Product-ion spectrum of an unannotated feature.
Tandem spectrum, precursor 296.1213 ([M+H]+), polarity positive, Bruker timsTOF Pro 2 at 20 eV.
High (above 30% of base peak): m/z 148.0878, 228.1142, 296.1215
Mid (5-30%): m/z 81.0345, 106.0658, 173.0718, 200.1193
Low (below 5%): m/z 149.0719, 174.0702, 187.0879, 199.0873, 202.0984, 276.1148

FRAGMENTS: 276.1148 C14H15FN3O2+; 173.0718 C7H10FN2O2+
FORMULA: C14H15F2N3O2
GROUPS: pyridine
SMILES: CCc1ccnc(-c2noc(C3CC(OC(F)F)C3)n2)c1
